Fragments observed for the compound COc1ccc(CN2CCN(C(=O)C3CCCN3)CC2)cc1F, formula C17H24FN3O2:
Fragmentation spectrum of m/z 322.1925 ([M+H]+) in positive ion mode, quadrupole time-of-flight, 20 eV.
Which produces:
> 30 %: 139.0560 [C8H8FO+]	225.1407 [C12H18FN2O+]	322.1931 [C17H25FN3O2+]. 5–30 %: 70.0658 [C4H8N+]	208.1145 [C12H15FNO+]. ≤ 5 %: 182.1291 [C9H16N3O+].
